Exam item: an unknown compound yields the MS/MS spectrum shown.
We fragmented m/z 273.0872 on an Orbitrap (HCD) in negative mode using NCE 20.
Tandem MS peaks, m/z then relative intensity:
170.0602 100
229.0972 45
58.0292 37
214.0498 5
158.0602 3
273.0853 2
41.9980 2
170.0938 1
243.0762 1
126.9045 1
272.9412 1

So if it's [M-H]-, the molecule itself is 273.0872 + 1.0073 = 274.0945 Da.
5 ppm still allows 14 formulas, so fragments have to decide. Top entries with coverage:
C9H15ClN6O2 -0.1 ppm, 74%
C8H15N6O3P +0.6 ppm, 76%
C14H14N2O4 -3.2 ppm, 99%
C6H16ClFN6O3 -4.3 ppm, 98%
Most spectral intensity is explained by C14H14N2O4; it sits at -3.2 ppm with RDBE 9.
Interpreting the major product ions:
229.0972 C13H13N2O2-, loss of carbon dioxide (CO2)
214.0498 C12H8NO3-, loss of C2H5NO
170.0602 C11H8NO-, loss of C3H5NO3
158.0602 C10H8NO-, loss of C4H5NO3
58.0292 C2H4NO-, loss of C12H9NO3
Formula C14H14N2O4 - structure CC(=O)NC(Cc1cc(=O)[nH]c2ccccc12)C(=O)O.
Isomers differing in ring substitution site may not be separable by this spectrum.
